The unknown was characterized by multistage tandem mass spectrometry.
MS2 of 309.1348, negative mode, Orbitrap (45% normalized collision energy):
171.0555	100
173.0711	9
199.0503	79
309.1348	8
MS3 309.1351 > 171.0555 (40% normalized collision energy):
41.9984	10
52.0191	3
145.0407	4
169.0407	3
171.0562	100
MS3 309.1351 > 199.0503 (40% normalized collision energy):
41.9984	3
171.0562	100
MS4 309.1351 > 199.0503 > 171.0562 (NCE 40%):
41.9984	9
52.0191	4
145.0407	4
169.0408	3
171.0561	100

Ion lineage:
C17H17N4O2- -(C7H10N2O)-> C10H7N2O-
C17H17N4O2- -(C6H10N2)-> C11H7N2O2- -(CO)-> C10H7N2O-
{"adduct": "[M-H]-", "formula": "C17H18N4O2", "smiles": "Cn1cccc1CNC(=O)CCc1nc(=O)c2ccccc2[nH]1"}
